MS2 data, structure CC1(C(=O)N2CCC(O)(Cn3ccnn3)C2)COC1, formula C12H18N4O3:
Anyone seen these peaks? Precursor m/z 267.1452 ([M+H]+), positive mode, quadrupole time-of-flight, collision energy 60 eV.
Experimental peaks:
mz,intensity,formula
65.0371,17,C5H5+
67.0554,51,C5H7+
69.0323,22,C4H5O+
82.0639,100,C5H8N+
86.0586,18,
110.0602,90,C6H8NO+
124.1105,25,
182.1181,32,C10H16NO2+
